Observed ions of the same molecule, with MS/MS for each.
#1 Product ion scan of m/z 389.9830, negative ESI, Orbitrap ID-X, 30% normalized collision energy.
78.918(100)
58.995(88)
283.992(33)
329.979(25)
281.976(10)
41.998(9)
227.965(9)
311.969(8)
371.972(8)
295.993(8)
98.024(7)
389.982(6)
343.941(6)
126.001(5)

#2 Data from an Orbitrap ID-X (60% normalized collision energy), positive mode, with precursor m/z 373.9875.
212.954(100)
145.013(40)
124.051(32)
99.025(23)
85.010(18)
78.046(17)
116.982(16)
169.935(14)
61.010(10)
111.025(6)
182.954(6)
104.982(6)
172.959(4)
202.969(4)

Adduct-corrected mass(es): 390.9903 from 389.9830 as [M-H]-, 390.9908 from 373.9875 as [M+H-H2O]+.
Formula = C14H18BrNO3S2
Fragments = from the [M-H]- precursor, 329.979 C12H13BrNO3S-; 283.992 C11H11BrNO3-; 281.976 C11H9BrNO3-; 78.918 Br-; 58.995 C2H3S-
Smiles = COc1ccc(Br)c(C(=O)NCC2(O)CSCCSC2)c1
